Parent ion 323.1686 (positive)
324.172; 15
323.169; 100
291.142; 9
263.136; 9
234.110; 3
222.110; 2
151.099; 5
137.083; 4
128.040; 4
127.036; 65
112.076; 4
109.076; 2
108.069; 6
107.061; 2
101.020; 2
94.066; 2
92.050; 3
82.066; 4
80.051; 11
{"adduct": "[M+H]+", "neutral_mass": "322.1605", "formula": "C16H20F2N4O", "precursor_ion": "C16H21F2N4O+", "fragments": "291.142 C15H17F2N4+; 127.036 C7H5F2+; 82.066 C5H8N+", "groups": "methoxy; tertiary amine; benzene ring; pyrrolidine; aryl fluoride", "smiles": "COC1CN(CCCc2c(F)cccc2F)CC1c1c[nH]nn1", "name": "4-[(3S,4S)-1-[3-(2,6-difluorophenyl)propyl]-4-methoxypyrrolidin-3-yl]-1H-1,2,3-triazole", "instrument": "Bruker timsTOF Pro 2", "collision_energy": "stepped 20/40/60 eV", "ccs": "170.4"}
